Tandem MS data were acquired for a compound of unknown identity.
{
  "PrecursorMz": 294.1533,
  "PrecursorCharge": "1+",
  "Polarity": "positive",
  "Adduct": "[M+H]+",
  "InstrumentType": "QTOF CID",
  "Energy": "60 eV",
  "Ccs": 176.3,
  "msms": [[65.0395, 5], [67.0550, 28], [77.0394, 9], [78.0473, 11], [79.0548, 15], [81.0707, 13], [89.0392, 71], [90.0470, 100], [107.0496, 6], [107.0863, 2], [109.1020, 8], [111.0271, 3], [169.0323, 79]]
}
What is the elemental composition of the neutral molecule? C16H23NO2S. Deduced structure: C1CC2CC1CC(NCc1cccc(S(C)(=O)=O)c1)C2.
